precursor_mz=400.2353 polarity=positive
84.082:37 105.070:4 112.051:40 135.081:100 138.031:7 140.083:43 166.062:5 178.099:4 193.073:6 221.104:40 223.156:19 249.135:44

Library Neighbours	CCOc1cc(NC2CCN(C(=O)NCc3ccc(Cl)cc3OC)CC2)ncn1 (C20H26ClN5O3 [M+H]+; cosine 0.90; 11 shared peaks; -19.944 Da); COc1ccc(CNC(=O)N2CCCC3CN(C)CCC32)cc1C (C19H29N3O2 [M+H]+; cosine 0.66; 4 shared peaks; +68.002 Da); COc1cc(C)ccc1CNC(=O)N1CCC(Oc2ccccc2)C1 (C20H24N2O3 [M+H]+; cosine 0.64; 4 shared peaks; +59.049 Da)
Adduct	[M+H]+
Formula	C21H29N5O3
Precursor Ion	C21H30N5O3+
Fragments	249.135 C12H17N4O2+; 221.104 C10H13N4O2+; 140.083 C6H10N3O+; 135.081 C9H11O+; 112.051 C4H6N3O+
Rdbe	10
Groups	methoxy, urea, benzene ring, piperidine, pyrimidine
Smiles	CCOc1cc(NC2CCN(C(=O)NCc3cc(C)cc(OC)c3)CC2)ncn1
Instrument	Bruker timsTOF Pro 2
Collision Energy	40 eV
Ccs	188.2
